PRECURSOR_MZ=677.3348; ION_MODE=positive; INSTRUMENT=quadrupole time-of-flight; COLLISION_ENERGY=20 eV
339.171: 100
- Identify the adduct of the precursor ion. [2M+H]+
- Molecular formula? C20H22N2O3
- Top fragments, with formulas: 339.171 C20H23N2O3+
- What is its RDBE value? 11
